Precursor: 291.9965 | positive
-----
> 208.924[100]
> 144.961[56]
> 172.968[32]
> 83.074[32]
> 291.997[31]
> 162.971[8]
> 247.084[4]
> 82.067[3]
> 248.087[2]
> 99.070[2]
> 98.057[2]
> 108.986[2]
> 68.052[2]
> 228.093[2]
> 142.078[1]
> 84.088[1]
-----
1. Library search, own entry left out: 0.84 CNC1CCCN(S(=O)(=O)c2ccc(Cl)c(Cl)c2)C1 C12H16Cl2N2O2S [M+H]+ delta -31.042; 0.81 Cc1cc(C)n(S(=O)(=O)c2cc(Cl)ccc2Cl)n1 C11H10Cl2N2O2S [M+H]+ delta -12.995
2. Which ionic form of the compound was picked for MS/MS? [M+H-H2O]+
3. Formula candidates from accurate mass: C13H6F2NO4P (-1.5 ppm), C11H13Cl2NO3S (+1.5 ppm), C15HF6N (-5.0 ppm), C10H7F3NO5P (-5.2 ppm), C7H11ClF2NO6P (+5.6 ppm); 70 CHNOPSFCl formulas within 10 ppm
4. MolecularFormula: C11H13Cl2NO3S
5. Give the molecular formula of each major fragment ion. 208.924 C6H3Cl2O2S+, 144.961 C6H3Cl2+, 83.074 C5H9N+
6. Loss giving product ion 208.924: C5H9N
7. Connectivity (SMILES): CC1(O)CC(NS(=O)(=O)c2cc(Cl)cc(Cl)c2)C1
8. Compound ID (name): 3,5-dichloro-N-[(1r,3s)-3-hydroxy-3-methylcyclobutyl]benzene-1-sulfonamide
9. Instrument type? Bruker timsTOF Pro 2
10. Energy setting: 20 eV
11. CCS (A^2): 161.6
